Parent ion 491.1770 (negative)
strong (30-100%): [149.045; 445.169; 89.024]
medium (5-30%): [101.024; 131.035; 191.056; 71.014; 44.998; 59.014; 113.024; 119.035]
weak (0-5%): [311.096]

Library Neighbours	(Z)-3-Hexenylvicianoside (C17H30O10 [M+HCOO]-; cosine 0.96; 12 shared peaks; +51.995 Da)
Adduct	[M+HCOO]-
Neutral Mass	446.1788
Candidate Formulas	C20H30O11 (0.0 ppm), C12H25F3N10O3S (+0.9 ppm), C15H30ClF2N6O3P (+3.2 ppm), C27H24F2N2O2 (-4.0 ppm); 99 CHNOPSFCl formulas within 5 ppm
Formula	C20H30O11
Diagnostic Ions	113.024 = hexuronic-acid or hexose ring fragment, 59.014 = acetate or sugar cross-ring ion
Class	Carbohydrates and carbohydrate conjugates
Np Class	Shikimates and Phenylpropanoids > Phenylethanoids (C6-C2)
Smiles	COc1ccc(CCOC2OC(COC3OCC(O)C(O)C3O)C(O)C(O)C2O)cc1
Name	2-(4-methoxyphenyl)ethyl 6-O-a-L-arabinopyranosyl-b-D-glucopyranoside
Main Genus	Rhodiola
Instrument	Orbitrap ID-X
Collision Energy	20% (normalized)
